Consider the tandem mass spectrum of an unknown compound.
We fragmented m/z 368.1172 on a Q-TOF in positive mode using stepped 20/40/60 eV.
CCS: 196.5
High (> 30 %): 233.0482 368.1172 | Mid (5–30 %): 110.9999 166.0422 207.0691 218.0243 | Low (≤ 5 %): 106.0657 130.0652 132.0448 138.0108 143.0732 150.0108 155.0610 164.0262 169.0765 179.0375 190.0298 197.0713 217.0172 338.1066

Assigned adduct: [M+H]+. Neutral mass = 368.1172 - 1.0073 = 367.1099 Da.
Accurate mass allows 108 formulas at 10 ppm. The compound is C20H18ClN3O2 (+3.2 ppm, 13 rings plus double bonds).
Subformula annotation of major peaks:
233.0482 C12H10ClN2O+, loss of C8H9NO
217.0172 C11H6ClN2O+, loss of C9H13NO
207.0691 C11H12ClN2+, loss of C9H7NO2
110.9999 C6H4Cl+, loss of C14H15N3O2
Parts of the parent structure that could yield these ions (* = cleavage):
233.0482 *C(=O)c1cnn(-c2cccc(Cl)c2)c1CC
217.0172 *Cc1c(C(*)=O)cnn1-c1cccc(Cl)c1
207.0691 *c1cnn(-c2cccc(Cl)c2)c1CC
110.9999 *c1cccc(Cl)c1
What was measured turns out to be CCc1c(C(=O)Nc2ccc3c(c2)COC3)cnn1-c1cccc(Cl)c1, i.e. C20H18ClN3O2.
